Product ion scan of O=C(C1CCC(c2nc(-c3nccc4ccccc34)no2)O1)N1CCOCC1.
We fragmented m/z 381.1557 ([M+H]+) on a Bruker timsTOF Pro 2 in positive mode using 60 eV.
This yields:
tall [>30%]: 128.0499 [C9H6N+], 156.1021 [C8H14NO2+], 88.0762 [C4H10NO+], 170.0717 [C10H8N3+]
medium [5-30%]: 114.0552 [C5H8NO2+], 69.0338 [C4H5O+], 155.0603, 70.0292 [C3H4NO+], 86.0605 [C4H8NO+], 97.0285 [C5H5O2+], 100.0763 [C5H10NO+]
